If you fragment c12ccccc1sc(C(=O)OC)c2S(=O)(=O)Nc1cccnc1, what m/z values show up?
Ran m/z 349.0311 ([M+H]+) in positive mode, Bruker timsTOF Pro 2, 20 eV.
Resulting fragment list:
**MAJOR, above 30% of base peak** 254.9780 [C10H7O4S2+], 317.0053 [C14H9N2O3S2+], 349.0319 [C15H13N2O4S2+]
**MODERATE, 5-30%** 256.9748, 319.0020
**MINOR, below 5%** 94.0532 [C5H6N2+], 175.9936 [C9H4O2S+]
